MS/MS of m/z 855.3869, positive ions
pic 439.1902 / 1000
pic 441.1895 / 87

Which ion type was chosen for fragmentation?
[2M+Na]+
Which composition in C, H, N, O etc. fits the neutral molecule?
C20H28N6O2S
Which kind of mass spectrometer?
Bruker timsTOF Pro 2
Energy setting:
40 eV
Collision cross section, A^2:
291.5
